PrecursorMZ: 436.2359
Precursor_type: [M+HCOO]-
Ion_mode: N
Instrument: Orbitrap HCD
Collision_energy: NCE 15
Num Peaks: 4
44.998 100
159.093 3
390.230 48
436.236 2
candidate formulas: C20H38FNOS2 (-0.5 ppm), C23H29N5O (+1.2 ppm), C18H29F4N5 (+4.6 ppm); 18 CHNOPSFCl formulas within 5 ppm
formula: C23H29N5O
fragments: 390.230 C23H28N5O-, 159.093 C10H11N2-
smiles: CC(C)(C#N)c1ccc(NC(=O)NC2CCCc3cn(C4CCCC4)nc32)cc1
